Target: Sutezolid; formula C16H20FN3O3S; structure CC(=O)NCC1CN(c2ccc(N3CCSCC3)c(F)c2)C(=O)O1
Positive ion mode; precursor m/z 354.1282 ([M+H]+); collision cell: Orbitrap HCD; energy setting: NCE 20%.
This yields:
# Product m/z, abundance, ion
56.050, 7, C3H6N+
203.064, 4, C11H11N2S+
211.071, 8, C10H12FN2S+
223.071, 7, C11H12FN2S+
251.102, 12, C13H16FN2S+
252.115, 3, C12H15FN3O2+
257.076, 2, C11H14FN2O2S+
284.087, 11, C12H15FN3O2S+
310.138, 3, C15H21FN3OS+
312.118, 48, C14H19FN3O2S+
354.129, 100, C16H21FN3O3S+
